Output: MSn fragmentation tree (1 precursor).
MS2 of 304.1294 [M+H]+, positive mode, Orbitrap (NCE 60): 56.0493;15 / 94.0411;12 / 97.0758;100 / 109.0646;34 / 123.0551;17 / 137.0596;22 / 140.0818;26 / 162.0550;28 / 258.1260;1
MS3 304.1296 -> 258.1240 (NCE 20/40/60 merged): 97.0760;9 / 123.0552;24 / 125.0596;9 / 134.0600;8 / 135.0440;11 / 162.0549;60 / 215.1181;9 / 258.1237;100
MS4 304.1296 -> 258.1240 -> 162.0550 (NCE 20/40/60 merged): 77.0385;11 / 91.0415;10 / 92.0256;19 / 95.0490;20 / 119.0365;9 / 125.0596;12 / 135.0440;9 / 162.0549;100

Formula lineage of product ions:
C15H18N3O4+ -(CH2O2)-> C14H16N3O2+ -(C5H8N2)-> C9H8NO2+
Q: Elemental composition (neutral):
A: C15H17N3O4
Q: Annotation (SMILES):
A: COc1ccc(C(NC(=O)c2cc(C)nn2C)C(=O)O)cc1
